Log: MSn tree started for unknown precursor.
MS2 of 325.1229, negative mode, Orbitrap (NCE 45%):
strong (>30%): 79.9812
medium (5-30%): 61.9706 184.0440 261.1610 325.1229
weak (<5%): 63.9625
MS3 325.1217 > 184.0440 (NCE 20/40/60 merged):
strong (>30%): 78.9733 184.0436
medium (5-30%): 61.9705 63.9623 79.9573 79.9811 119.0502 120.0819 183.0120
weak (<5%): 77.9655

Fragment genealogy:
C15H21N2O4S- -(C7H11NO2)-> C8H10NO2S-
- Ion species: [M-H]-
- Which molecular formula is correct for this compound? C15H22N2O4S
- Identify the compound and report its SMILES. Cc1cc(C(=O)NC2CCCOCC2)cc(S(N)(=O)=O)c1C
